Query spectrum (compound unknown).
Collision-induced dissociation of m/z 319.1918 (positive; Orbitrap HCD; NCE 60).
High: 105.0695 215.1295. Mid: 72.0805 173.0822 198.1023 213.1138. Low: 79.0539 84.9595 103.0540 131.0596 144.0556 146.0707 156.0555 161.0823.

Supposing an [M+H]+ ion, M works out to 319.1918 - 1.0073 = 318.1845 Da.
5 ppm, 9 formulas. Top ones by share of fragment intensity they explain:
C20H22N4 +0.2 ppm, 98%
C10H20F2N10 +1.5 ppm, 83%
C12H26N6O2S +2.3 ppm, 30%
C17H23FN4O -3.4 ppm, 98%
C19H26O4 +4.4 ppm, 28%
Fragment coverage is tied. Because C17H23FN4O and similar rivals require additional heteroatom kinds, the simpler C20H22N4 is chosen (+0.2 ppm; RDBE 12).
My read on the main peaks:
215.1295 C12H15N4+, loss of C8H8
213.1138 C12H13N4+, loss of C8H10
198.1023 C12H12N3+, loss of C8H11N
173.0822 C9H9N4+, loss of C11H14
156.0555 C9H6N3+, loss of C11H17N
105.0695 C8H9+, loss of C12H14N4
72.0805 C4H10N+, loss of C16H13N3
Identified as importazole (C20H22N4); SMILES: CC(Nc1nc(N2CCCC2)nc2ccccc12)c1ccccc1
